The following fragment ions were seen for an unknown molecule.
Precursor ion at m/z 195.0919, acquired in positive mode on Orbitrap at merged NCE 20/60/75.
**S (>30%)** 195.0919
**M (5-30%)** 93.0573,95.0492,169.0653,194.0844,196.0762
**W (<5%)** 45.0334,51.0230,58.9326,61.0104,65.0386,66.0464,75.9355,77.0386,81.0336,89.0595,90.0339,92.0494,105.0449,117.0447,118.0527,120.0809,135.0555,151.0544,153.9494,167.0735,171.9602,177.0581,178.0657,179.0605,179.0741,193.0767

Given [M+H]+, one obtains M = 195.0919 - 1.0073 = 194.0846 Da.
The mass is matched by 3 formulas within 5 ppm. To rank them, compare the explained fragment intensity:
C13H10N2 +1.2 ppm, 65%
C10H11FN2O -4.7 ppm, 62%
C5H14N4O2S +4.5 ppm, 22%
On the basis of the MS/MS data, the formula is C13H10N2 (+1.2 ppm; 10 rings and double bonds).
Working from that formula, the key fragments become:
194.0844 C13H10N2+, loss of H
178.0657 C13H8N+, loss of ammonia (H3N)
177.0581 C13H7N+, loss of H4N
77.0386 C6H5+, loss of C7H6N2; phenyl
Pieces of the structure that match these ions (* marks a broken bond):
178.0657 *c1c2ccccc2nc2ccccc12
177.0581 *c1c2ccccc2nc2ccccc12
Spectrum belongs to aminacrine (C13H10N2); structure given as Nc1c2ccccc2nc2ccccc12.
Chemical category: Quinolines and derivatives / Benzoquinolines
